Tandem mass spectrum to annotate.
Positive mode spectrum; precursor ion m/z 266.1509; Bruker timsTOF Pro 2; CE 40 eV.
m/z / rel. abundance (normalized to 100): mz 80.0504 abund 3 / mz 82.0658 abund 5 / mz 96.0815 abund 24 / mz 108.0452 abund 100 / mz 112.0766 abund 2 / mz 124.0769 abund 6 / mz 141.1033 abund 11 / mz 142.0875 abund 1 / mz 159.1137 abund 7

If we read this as [M+H]+, the neutral should be 266.1509 - 1.0073 = 265.1436 Da.
Accurate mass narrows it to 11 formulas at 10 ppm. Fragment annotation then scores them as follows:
C13H19N3O3 +3.7 ppm, 100%
C11H16FN7 -5.7 ppm, 95%
C7H20N7O2P +7.6 ppm, 37%
C8H17F2N7O -10.0 ppm, 37%
The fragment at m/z 159.1137 argues against C11H16FN7, since only C13H19N3O3 gives a fit, namely C7H15N2O2+.
Best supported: C13H19N3O3, mass error +3.7 ppm, RDBE 6.
Top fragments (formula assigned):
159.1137 C7H15N2O2+, loss of C6H5NO
141.1033 C7H13N2O+, loss of C6H7NO2
124.0769 C7H10NO+, loss of C6H10N2O2
108.0452 C6H6NO+, loss of C7H14N2O2
96.0815 C6H10N+, loss of C7H10N2O3
82.0658 C5H8N+, loss of C8H12N2O3
80.0504 C5H6N+, loss of C8H14N2O3
Result: 2-[3-hydroxy-1-(2-methyl-1H-pyrrole-3-carbonyl)piperidin-3-yl]acetamide | C13H19N3O3 | Cc1[nH]ccc1C(=O)N1CCCC(O)(CC(N)=O)C1
